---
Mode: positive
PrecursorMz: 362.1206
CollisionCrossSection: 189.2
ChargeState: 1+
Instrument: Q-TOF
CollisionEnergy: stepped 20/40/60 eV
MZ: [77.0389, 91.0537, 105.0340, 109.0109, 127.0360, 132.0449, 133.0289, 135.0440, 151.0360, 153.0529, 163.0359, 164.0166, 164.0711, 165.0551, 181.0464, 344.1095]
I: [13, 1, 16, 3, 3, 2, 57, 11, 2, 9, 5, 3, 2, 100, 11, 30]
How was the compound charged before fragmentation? [M+H]+
Mass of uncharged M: 361.1126
Which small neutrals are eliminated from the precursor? H2O (water) to 344.1095
Determine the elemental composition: C19H17F2NO4
SMILES: COc1ccc(CNC(=O)C2CC2c2ccc(F)c(F)c2)cc1C(=O)O
